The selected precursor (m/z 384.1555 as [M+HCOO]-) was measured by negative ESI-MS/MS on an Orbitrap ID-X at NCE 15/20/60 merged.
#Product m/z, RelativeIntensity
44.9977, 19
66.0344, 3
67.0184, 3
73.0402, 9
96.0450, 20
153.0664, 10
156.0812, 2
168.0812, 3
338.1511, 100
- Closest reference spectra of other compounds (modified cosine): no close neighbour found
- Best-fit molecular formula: C19H21N3O3
- Annotated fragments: 338.1511 C19H20N3O3-, 153.0664 C7H9N2O2-, 96.0450 C5H6NO-, 73.0402 C2H5N2O-, 67.0184 C4H3O-
- In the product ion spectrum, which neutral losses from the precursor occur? CH2O2 (formic acid from the adduct) to 338.1511
- Resolved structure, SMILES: O=C(CCCc1c[nH]c2ccccc12)NCC(=O)NCc1ccco1
